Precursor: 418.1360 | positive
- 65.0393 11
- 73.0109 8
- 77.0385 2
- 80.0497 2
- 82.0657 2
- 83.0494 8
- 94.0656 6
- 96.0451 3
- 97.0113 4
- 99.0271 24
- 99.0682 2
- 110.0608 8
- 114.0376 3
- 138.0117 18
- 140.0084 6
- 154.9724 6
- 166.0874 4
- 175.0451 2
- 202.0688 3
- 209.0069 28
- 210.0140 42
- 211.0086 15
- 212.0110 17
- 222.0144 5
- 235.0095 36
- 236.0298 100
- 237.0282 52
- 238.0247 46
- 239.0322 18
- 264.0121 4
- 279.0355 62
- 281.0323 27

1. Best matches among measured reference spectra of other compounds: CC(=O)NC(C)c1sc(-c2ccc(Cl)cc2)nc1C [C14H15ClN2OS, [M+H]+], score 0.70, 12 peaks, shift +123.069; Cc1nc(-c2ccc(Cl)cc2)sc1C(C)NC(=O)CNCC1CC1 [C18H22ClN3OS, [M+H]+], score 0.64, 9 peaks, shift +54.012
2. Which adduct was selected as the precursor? [M+H]+
3. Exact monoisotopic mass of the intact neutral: 417.1278
4. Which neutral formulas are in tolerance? C18H27NO6S2 (+1.8 ppm), C21H24ClN3O2S (+2.3 ppm), C18H22ClF2N3O4 (+4.9 ppm), C14H21ClFN9OS (+6.0 ppm), C12H23ClF2N7O3P (+7.3 ppm); 176 CHNOPSFCl formulas within 10 ppm
5. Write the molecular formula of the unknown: C21H24ClN3O2S
6. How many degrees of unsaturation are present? 11
7. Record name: 1-{1-[2-(4-chlorophenyl)-4-methyl-1,3-thiazol-5-yl]ethyl}-3-[(oxolan-2-yl)methyl]-3-(prop-2-yn-1-yl)urea
8. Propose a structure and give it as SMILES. C#CCN(CC1CCCO1)C(=O)NC(C)c1sc(-c2ccc(Cl)cc2)nc1C
9. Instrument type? Bruker timsTOF Pro 2
10. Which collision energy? 60 eV
11. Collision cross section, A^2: 205.8
